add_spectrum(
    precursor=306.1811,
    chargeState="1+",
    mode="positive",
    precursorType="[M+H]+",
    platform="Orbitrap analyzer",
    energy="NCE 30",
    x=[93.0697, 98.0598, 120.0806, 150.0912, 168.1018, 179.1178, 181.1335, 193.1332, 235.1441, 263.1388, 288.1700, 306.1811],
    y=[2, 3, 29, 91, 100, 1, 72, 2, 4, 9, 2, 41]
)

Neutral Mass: 305.1739
Precursor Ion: C16H24N3O3+
Fragments: 263.1388 C14H19N2O3+; 235.1441 C13H19N2O2+; 181.1335 C10H17N2O+; 150.0912 C9H12NO+; 120.0806 C8H10N+
Formula: C16H23N3O3
Rdbe: 7
Groups: amide; lactam; methoxy; pyridine
Smiles: COc1c(C)cnc(CN(C)C(=O)C2CC(=O)N(C)C2)c1C
